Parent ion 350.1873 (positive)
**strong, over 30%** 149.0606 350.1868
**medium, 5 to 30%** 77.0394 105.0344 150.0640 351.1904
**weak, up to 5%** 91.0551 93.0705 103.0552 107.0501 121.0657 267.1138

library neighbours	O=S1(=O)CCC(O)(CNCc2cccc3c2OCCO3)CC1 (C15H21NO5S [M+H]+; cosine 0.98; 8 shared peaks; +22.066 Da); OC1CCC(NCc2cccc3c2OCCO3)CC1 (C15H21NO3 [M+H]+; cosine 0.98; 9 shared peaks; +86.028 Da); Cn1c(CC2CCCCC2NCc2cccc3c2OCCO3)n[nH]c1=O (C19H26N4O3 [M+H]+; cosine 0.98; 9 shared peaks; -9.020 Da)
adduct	[M+H]+
candidate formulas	C19H28NO3P (-1.9 ppm), C21H23N3O2 (+2.9 ppm), C13H27F4N3OS (-3.1 ppm), C18H27N3O2S (-6.8 ppm); 38 CHNOPSFCl formulas within 10 ppm
formula	C21H23N3O2
diagnostic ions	91.0551 = benzyl/tropylium; 77.0394 = phenyl
smiles	c1cc(CN2CCC(c3c[nH]c4ncccc34)CC2)c2c(c1)OCCO2
instrument	Bruker timsTOF Pro 2
collision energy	20/40/60 eV combined
ccs	187.8
